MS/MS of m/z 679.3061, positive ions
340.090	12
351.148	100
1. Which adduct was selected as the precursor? [2M+Na]+
2. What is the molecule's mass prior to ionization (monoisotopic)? 328.1587
3. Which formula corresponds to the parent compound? C19H21FN2O2
4. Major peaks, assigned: 351.148 C19H21FN2NaO2+
5. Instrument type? Bruker timsTOF Pro 2
6. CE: 60 eV
7. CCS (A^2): 259.2
